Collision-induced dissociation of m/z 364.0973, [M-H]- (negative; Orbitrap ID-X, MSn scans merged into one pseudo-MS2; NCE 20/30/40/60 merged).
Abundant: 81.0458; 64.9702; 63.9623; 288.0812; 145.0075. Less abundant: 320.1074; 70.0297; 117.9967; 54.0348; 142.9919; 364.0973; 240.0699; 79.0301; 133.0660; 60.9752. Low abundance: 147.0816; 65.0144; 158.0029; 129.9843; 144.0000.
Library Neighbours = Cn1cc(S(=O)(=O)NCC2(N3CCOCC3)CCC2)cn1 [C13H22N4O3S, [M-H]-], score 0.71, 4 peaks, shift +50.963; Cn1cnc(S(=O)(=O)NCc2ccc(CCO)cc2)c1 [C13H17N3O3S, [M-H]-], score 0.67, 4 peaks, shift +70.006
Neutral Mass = 365.1045
Formula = C16H19N3O5S
Fragments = 81.0458 C4H5N2-, 64.9702 HO2S-, 63.9623 O2S-
Groups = carboxylic acid; methoxy; sulfonamide; benzene ring; pyrrolidine; pyrazole
Smiles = COc1cccc(C2CCCN2S(=O)(=O)c2cnn(CC(=O)O)c2)c1
